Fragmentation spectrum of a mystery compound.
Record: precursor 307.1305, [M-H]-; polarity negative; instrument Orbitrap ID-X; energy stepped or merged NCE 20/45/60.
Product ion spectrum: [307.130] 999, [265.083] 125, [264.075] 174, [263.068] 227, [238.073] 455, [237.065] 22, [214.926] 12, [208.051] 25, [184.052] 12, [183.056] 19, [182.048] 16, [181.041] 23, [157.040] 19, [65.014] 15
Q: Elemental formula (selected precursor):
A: C16H15N6O-
Q: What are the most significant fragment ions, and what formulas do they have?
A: 265.083 C13H9N6O-; 264.075 C13H8N6O-; 263.068 C13H7N6O-
Q: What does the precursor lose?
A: C3H6 (propene) to 265.083
Q: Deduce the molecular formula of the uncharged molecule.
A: C16H16N6O
Q: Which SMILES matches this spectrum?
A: CC(C)n1nc(-c2cc3cc(O)ccc3[nH]2)c2c(N)ncnc21
